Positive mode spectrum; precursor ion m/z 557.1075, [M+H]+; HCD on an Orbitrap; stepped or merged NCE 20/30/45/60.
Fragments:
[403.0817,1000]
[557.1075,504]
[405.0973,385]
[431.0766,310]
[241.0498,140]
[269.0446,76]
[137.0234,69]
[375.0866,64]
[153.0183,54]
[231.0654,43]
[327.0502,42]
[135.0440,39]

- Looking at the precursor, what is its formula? C30H21O11+
- What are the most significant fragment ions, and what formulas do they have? 431.0766 C24H15O8+; 405.0973 C23H17O7+; 403.0817 C23H15O7+; 269.0446 C15H9O5+; 241.0498 C14H9O4+
- Which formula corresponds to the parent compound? C30H20O11
- Rings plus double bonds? 21
- What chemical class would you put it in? Flavonoids / Biflavonoids and polyflavonoids
- Compound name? 3'-Hydroxy-Volkensiflavon
- Connectivity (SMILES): c12oc(-c3ccc(O)cc3)cc(=O)c1c(O)cc(O)c2C1C(=O)c2c(O)cc(O)cc2OC1c1ccc(O)c(O)c1
